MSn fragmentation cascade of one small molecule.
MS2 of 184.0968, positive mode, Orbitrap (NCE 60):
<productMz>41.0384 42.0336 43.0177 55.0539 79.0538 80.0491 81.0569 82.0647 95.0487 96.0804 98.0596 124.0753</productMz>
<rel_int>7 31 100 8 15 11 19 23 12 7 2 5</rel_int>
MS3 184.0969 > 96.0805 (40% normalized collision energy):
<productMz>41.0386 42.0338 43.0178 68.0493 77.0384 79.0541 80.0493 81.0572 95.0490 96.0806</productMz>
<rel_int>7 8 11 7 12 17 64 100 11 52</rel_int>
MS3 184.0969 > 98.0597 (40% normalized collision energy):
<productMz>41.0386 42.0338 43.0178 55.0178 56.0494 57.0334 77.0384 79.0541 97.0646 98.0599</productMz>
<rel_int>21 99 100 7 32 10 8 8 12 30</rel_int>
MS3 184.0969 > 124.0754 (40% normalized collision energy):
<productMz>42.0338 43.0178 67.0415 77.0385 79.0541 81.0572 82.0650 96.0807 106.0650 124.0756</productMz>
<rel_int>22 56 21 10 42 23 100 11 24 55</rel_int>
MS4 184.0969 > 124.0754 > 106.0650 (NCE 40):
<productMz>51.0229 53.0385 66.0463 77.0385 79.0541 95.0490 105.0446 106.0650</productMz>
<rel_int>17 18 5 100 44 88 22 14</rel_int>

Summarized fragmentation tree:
C9H14NO3+ -(C3H4O3)-> C6H10N+
C9H14NO3+ -(C4H6O2)-> C5H8NO+
C9H14NO3+ -(C2H4O2)-> C7H10NO+ -(H2O)-> C7H8N+
Adduct: [M+H]+
Formula: C9H13NO3
Smiles: Cc1noc(C)c1C(C)CC(=O)O
